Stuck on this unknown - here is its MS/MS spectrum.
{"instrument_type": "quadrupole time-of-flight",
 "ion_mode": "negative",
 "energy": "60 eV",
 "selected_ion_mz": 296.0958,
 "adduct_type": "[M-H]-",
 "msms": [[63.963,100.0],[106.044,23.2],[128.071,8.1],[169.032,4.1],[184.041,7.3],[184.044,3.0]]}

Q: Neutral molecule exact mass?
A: 297.1035
Q: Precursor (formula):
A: C14H18NO4S-
Q: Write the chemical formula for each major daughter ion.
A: 169.032 C8H9O2S-; 128.071 C6H10NO2-; 63.963 O2S-
Q: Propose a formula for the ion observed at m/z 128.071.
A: C6H10NO2-
Q: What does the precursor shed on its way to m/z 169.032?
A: C6H9NO2
Q: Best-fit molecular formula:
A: C14H19NO4S
Q: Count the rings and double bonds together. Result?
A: 6
Q: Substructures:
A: carboxylic acid, sulfonamide, benzene ring, pyrrolidine
Q: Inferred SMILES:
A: c1ccc(CC)c(S(=O)(=O)N2CCCC2(C)C(=O)O)c1
